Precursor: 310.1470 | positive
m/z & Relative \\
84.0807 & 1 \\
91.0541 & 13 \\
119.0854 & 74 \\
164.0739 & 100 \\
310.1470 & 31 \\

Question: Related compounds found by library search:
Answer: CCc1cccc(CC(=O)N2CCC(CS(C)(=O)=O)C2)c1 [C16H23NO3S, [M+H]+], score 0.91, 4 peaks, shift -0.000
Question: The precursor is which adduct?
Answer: [M+H]+
Question: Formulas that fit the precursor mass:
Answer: C16H23NO3S (-0.5 ppm), C11H24ClN5OS (+2.3 ppm), C9H20FN7O2S (+4.5 ppm); 14 CHNOPSFCl formulas within 5 ppm
Question: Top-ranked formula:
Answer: C16H23NO3S
Question: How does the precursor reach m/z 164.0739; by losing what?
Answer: C10H10O
Question: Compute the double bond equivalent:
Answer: 6
Question: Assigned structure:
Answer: CCC(C(=O)N1CCC(S(C)(=O)=O)CC1)c1ccccc1
Question: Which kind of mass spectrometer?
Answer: Orbitrap ID-X
Question: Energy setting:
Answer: 20% (normalized)
